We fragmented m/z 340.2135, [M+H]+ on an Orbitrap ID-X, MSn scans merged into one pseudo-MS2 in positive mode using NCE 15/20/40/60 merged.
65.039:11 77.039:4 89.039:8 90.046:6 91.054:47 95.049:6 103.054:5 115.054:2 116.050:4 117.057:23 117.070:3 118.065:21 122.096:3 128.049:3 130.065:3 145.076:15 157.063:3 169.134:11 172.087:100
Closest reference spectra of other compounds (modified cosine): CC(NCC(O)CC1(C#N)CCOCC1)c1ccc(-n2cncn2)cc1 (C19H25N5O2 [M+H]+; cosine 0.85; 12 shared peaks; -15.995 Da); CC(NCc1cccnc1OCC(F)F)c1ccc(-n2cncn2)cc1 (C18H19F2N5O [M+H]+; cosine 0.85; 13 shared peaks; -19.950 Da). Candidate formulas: C19H25N5O (+0.9 ppm), C15H30FNO6 (+1.5 ppm), C16H26FN5O2 (-2.4 ppm), C17H30N3O2P (-4.0 ppm); 11 CHNOPSFCl formulas within 5 ppm. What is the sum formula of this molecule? C19H25N5O. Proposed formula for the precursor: C19H26N5O+. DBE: 10. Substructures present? secondary amine; nitrile; benzene ring. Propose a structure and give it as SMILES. CC(NCCCC1(C#N)CCOCC1)c1ccc(-n2cncn2)cc1.
